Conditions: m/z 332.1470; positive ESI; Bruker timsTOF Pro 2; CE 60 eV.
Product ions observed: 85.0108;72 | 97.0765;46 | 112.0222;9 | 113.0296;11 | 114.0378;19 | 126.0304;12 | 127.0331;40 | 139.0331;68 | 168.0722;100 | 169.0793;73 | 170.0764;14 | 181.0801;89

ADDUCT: [M+H]+
FORMULA: C14H25N3O2S2
GROUPS: aniline nitrogen; sulfonamide; pyrrolidine; thiazole
SMILES: C1CCCN1c1nc(CCNS(=O)(=O)CCC(C)C)cs1
